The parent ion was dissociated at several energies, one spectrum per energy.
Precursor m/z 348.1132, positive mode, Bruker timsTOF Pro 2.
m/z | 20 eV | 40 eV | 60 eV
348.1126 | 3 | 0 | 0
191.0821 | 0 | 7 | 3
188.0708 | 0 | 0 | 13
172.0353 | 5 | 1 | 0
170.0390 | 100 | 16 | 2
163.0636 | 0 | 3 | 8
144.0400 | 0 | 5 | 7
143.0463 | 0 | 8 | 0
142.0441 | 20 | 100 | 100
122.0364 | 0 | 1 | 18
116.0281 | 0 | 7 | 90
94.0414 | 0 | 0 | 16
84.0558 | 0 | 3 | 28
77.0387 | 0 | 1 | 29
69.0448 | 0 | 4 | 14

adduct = [M+H]+
fragments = 188.0708 C11H10NO2+, 142.0441 C5H8N3S+, 116.0281 C3H6N3S+, 84.0558 C3H6N3+, 77.0387 C6H5+, 69.0448 C3H5N2+
formula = C15H17N5O3S
smiles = COc1ccc(-c2noc(C(C)Sc3nncn3C)n2)cc1OC
